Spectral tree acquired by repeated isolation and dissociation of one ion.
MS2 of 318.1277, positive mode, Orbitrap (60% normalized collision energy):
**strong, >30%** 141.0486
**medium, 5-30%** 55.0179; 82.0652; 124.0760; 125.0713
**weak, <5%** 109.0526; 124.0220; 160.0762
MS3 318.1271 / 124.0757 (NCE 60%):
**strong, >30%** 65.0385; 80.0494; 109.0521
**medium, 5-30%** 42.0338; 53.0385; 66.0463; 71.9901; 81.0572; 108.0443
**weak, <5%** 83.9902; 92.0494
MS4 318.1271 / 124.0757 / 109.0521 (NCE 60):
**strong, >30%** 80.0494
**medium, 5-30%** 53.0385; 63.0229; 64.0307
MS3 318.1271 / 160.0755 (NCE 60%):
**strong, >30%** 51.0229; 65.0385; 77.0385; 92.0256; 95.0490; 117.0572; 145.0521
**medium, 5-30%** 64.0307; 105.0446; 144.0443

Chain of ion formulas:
C16H20N3O2S+, minus C9H10N2OS gives C7H10NO+, minus CH3 gives C6H7NO+
C16H20N3O2S+, minus C6H10N2OS gives C10H10NO+
1. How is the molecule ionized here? [M+H]+
2. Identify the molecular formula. C16H19N3O2S
3. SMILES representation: COc1ccccc1NC(=O)CCSc1nc(C)cc(C)n1
